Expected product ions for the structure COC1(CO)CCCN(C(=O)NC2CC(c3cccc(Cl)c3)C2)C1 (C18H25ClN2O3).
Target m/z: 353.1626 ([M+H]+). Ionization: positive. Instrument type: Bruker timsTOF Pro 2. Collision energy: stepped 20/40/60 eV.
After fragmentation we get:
mz,intensity
353.163,33
321.136,65
146.118,37
140.072,11
130.079,8
114.092,95
96.082,100
84.081,16
CCS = 191.5
